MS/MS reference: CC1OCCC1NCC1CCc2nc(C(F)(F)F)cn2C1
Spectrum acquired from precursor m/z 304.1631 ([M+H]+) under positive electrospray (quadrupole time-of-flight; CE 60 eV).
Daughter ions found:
x: [70.065,80.049,83.050,86.097,96.082,114.092,149.034,183.073]
ab: [100,21,22,24,53,40,28,18]
annotation: ["C4H8N+","C5H6N+","C5H7O+","C5H12N+","C6H10N+","C6H12NO+","C5H4F3N2+","C9H9F2N2+"]
Ion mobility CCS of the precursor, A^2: 168.4
